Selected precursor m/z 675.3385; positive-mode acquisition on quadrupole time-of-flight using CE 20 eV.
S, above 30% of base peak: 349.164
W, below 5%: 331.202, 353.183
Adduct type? [2M+Na]+. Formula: C18H22N4O2. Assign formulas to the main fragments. 349.164 C18H22N4NaO2+.
